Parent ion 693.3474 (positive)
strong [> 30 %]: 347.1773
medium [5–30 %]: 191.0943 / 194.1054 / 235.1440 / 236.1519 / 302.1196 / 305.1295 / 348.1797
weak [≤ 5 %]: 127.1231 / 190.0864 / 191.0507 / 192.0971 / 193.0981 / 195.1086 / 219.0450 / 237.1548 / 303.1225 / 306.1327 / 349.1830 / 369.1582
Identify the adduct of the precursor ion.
[2M+H]+
What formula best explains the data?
C19H23FN2O3
Which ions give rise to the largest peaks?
305.1295 C16H18FN2O3+; 235.1440 C13H19N2O2+; 219.0450 C12H8FO3+; 194.1054 C10H14N2O2+
Hydrogen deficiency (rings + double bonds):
9
Functional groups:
amide; tertiary amine; benzene ring; pyrrolidine; furan; aryl fluoride
Molecular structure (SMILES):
c1(COc2ccccc2F)ccc(C(=O)N2CC(C)C(N(C)C)C2)o1
Instrument:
Bruker timsTOF Pro 2
CE:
stepped 20/40/60 eV
Collision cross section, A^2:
258.7
